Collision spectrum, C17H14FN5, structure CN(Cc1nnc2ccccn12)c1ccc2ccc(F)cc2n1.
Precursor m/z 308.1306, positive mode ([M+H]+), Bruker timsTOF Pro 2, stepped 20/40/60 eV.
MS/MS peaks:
132.0561(100) C7H6N3+
78.0337(20)
189.0827(18) C11H10FN2+
146.0404(13) C9H5FN+
308.1308(12) C17H15FN5+
77.0384(3) C6H5+
162.0714(2)
Ion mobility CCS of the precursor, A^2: 167.9
